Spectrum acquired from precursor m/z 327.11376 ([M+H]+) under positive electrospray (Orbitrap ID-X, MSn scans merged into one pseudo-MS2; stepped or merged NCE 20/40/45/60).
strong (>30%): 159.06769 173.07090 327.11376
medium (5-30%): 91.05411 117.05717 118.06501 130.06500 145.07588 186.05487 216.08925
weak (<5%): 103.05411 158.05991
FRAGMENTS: 186.05487 C11H8NO2+, 173.07090 C10H9N2O+, 159.06769 C10H9NO+
FORMULA: C18H15FN2O3
GROUPS: amide, benzene ring, pyridine, furan, aryl fluoride
SMILES: O=C(COc1ccc(F)cc1)NCc1ccnc(-c2ccco2)c1
